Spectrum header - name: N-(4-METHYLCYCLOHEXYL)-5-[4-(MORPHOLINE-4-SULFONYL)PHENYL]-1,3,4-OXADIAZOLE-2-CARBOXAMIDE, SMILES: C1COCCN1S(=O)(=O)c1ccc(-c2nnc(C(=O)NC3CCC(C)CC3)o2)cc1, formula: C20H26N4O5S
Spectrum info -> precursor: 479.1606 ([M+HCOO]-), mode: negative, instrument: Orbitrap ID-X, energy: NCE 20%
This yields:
(41.9980,81) "CNO-" / (44.9976,92) / (294.0555,1000) "C12H12N3O4S-" / (433.1564,68) "C20H25N4O5S-"
